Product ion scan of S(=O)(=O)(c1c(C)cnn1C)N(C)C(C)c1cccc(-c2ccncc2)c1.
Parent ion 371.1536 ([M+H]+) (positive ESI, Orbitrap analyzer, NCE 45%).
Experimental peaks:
strong (>30%): 97.076 182.096 190.064 197.107
medium (5-30%): 183.104
weak (<5%): 155.073 211.123
